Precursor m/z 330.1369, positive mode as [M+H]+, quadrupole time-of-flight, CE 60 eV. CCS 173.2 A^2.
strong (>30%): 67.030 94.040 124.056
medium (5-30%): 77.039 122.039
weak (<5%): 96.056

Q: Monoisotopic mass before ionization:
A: 329.1288
Q: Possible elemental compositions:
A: C11H19F4N5S (-0.3 ppm), C10H22Cl2FN7 (-0.5 ppm), C16H16FN5O2 (+2.5 ppm); 46 CHNOPSFCl formulas within 10 ppm
Q: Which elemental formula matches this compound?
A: C16H16FN5O2
Q: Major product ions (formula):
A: 124.056 C7H7FN+; 122.039 C7H5FN+; 96.056 C4H6N3+; 94.040 C4H4N3+; 77.039 C6H5+
Q: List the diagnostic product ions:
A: 77.039 = phenyl
Q: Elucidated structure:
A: CN(C(=O)c1nccnc1N)C1CCN(c2ccccc2F)C1=O
